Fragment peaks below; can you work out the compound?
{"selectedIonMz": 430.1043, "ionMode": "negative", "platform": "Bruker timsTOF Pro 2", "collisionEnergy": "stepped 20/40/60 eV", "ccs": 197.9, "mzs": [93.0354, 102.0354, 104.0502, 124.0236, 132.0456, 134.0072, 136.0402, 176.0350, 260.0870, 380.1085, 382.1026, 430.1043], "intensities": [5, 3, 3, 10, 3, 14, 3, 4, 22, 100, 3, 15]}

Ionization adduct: [M-H]-
State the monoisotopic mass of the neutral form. 431.1115
Main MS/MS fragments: 380.1085 C20H18N3O3S-; 134.0072 C7H4NS-; 132.0456 C8H6NO-; 104.0502 C7H6N-; 102.0354 C7H4N-
Name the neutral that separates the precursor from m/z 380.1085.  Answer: CF2
Write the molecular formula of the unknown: C21H19F2N3O3S
rdbe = 13
SMILES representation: c1cccc(OC(F)F)c1C(=O)NCC(=O)N1CCCC1c1nc2ccccc2s1
